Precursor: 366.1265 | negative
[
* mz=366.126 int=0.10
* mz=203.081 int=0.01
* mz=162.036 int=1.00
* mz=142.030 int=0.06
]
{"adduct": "[M-H]-", "candidate_formulas": "C11H20F2N7O3P (+1.2 ppm), C20H18FN3O3 (+1.5 ppm), C13H26F4NO2PS (-5.5 ppm), C11H25F3N3O3PS (+8.6 ppm), C12H19F2N5O6 (+9.4 ppm); 91 CHNOPSFCl formulas within 10 ppm", "formula": "C20H18FN3O3", "fragments": "162.036 C9H5FNO-; 142.030 C9H4NO-", "rdbe": "13", "smiles": "CC(=O)Nc1cccc(C(C)NC(=O)c2cc(-c3ccccc3F)on2)c1", "instrument": "Bruker timsTOF Pro 2", "collision_energy": "20 eV", "ccs": "185.6"}
